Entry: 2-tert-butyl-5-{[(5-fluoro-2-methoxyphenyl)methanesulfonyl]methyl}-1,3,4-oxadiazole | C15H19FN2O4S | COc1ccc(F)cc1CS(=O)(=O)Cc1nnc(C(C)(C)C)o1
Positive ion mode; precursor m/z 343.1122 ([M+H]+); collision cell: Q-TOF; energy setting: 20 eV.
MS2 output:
343.114 ... 8% C15H20FN2O4S+, 279.151 ... 56%, 247.125 ... 36%, 140.096 ... 3% C7H12N2O+, 139.056 ... 100% C8H8FO+, 111.061 ... 2% C7H8F+, 109.046 ... 6% C7H6F+
